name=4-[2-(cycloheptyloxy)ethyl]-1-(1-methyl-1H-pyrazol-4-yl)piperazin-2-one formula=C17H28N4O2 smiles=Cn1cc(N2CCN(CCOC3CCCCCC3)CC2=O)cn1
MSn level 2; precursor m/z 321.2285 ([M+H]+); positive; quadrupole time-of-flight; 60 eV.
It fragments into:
124.088 100
95.061 79
88.076 71
108.057 67
70.065 44
83.061 42
96.056 34
110.072 33
97.077 31
138.103 23
82.053 19
81.045 17
136.088 16
109.064 16
93.046 16
109.077 15
68.050 15
80.050 14
69.045 13
122.071 11
